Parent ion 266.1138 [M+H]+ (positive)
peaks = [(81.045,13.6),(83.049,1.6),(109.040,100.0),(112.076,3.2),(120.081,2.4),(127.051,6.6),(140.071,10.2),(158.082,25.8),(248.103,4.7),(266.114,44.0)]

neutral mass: 265.1063
formula: C12H15N3O4
precursor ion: C12H16N3O4+
fragments: 248.103 C12H14N3O3+; 158.082 C7H12NO3+; 140.071 C7H10NO2+; 109.040 C5H5N2O+; 81.045 C4H5N2+
smiles: Cc1nc(C(=O)N2CC3COCC3(C(=O)O)C2)c[nH]1
instrument: Bruker timsTOF Pro 2
collision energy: 20/40/60 eV combined
ccs: 159.7
